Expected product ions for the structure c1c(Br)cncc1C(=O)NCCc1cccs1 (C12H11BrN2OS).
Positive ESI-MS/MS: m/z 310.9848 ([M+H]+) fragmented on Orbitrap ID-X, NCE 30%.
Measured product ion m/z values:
111.0261 (100) C6H7S+; 183.9392 (9) C6H3BrNO+; 200.9657 (15) C6H6BrN2O+; 212.9659 (3) C7H6BrN2O+; 310.9850 (7) C12H12BrN2OS+
